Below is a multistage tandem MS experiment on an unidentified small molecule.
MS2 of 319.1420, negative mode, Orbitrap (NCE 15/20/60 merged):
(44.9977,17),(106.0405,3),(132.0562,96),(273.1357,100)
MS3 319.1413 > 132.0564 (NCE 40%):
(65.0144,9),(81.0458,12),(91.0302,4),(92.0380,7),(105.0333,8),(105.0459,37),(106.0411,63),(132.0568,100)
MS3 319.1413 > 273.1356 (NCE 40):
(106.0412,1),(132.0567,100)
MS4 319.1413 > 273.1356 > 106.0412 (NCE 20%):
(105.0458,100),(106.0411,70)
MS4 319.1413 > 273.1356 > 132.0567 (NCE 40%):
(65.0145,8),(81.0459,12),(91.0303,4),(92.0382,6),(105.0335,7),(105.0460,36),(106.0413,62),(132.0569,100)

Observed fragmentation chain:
C15H19N4O4- -(C8H13NO4)-> C7H6N3-
C15H19N4O4- -(CH2O2)-> C14H17N4O2- -(C7H11NO2)-> C7H6N3-
{"adduct": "[M+HCOO]-", "formula": "C14H18N4O2", "smiles": "C1CCC(C)(NC(=O)Nc2ccn3ccnc3c2)CO1"}
